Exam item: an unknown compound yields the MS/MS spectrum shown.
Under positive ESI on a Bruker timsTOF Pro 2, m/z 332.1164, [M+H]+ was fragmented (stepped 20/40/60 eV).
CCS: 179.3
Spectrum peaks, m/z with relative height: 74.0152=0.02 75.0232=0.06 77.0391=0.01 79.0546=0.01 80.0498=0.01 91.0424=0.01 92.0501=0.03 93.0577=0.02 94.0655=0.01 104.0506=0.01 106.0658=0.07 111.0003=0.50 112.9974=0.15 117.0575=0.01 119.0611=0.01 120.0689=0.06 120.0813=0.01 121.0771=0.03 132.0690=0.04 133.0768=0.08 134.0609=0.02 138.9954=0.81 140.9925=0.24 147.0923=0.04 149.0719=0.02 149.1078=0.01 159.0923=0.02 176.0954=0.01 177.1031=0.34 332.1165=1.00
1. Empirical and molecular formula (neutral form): C17H18ClN3O2
2. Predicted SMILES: O=C(NCc1cccc(N2CCOCC2)n1)c1ccc(Cl)cc1
